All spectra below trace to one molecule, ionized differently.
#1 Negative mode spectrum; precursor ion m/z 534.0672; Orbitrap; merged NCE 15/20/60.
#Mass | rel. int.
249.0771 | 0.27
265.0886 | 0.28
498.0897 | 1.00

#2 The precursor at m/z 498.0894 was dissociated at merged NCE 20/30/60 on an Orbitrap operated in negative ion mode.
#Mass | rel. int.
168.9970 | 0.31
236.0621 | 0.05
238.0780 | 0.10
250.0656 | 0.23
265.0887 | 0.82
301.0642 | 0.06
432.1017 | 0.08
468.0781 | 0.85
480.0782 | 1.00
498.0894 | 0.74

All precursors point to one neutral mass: 499.0978 from 534.0672 as [M+Cl]-, 499.0967 from 498.0894 as [M-H]-.
Question: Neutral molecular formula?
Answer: C24H20Cl2FN5O2
Question: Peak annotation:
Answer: from the [M+Cl]- precursor, 498.0897 C24H19Cl2FN5O2-
Question: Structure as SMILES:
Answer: Cc1cnc(Nc2ccc(F)cc2Cl)nc1-c1c[nH]c(C(=O)NC(CO)c2cccc(Cl)c2)c1
Question: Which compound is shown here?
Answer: VX-11e
